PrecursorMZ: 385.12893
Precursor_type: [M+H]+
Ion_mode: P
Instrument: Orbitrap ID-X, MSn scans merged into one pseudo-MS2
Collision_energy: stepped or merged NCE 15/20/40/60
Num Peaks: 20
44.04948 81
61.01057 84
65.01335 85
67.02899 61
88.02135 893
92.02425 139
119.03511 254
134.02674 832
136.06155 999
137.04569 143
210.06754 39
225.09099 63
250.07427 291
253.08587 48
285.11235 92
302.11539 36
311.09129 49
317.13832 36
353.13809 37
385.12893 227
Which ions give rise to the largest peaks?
250.07427 C9H16NO5S+; 136.06155 C5H6N5+; 134.02674 C4H8NO2S+; 119.03511 C5H3N4+; 88.02135 C3H6NS+
The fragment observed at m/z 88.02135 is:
C3H6NS+
Neutral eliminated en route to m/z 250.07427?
C5H5N5
Composition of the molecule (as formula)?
C14H20N6O5S
Count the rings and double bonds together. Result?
8
What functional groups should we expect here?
carboxylic acid; alcohol; primary amine; thioether; imidazole; pyrimidine
What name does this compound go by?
S-adenosylhomocysteine
SMILES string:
Nc1ncnc2c1ncn2C1OC(CSCCC(N)C(=O)O)C(O)C1O
Dominant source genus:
Homo
